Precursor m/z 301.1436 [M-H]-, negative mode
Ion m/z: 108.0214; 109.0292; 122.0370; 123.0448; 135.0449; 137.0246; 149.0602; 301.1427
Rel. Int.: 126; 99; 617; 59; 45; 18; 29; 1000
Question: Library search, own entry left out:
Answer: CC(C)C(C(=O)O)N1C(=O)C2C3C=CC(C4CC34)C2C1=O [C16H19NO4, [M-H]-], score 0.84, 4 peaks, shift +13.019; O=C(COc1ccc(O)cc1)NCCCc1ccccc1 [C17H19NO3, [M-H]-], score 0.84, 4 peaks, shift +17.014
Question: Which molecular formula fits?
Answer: C18H22O4
Question: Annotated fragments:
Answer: 122.0370 C7H6O2-, 109.0292 C6H5O2-, 108.0214 C6H4O2-
Question: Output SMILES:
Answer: c1c(CC(C)C(C)Cc2ccc(O)c(O)c2)ccc(O)c1O
Question: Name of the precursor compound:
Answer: Masoprocol
Question: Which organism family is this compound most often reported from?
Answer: Zygophyllaceae
Question: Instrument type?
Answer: Orbitrap ID-X
Question: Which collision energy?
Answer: stepped or merged NCE 20/60
